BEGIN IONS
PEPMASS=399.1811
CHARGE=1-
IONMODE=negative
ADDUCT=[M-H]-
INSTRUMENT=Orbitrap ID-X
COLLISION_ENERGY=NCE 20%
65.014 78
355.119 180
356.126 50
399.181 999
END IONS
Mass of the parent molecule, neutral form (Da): 400.1899. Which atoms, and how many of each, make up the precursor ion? C24H23N4O2-. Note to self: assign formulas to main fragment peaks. 356.126 C21H16N4O2-, 355.119 C21H15N4O2-, 65.014 C3HN2-. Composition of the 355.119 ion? C21H15N4O2-. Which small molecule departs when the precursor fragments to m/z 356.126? C3H7. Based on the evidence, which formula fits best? C24H24N4O2. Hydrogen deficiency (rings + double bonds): 15. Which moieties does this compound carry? alcohol, nitrile, benzene ring, pyrazole. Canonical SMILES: Cc1[nH]nc2c1C(c1cc(CO)cc(-c3ccccc3)c1)(C(C)C)C(C#N)=C(N)O2. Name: SHIN1.
